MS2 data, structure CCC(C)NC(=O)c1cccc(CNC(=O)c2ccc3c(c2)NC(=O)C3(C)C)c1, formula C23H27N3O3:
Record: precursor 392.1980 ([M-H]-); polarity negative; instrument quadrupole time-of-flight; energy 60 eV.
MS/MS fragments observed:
104.0516:0.08 [C7H6N-] 144.0454:0.21 [C9H6NO-] 145.0532:1.00 [C9H7NO-] 146.0617:0.09 [C9H8NO-] 160.0779:0.07 [C10H10NO-] 277.0982:0.55 [C17H13N2O2-]
Ion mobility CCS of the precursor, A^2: 194.8
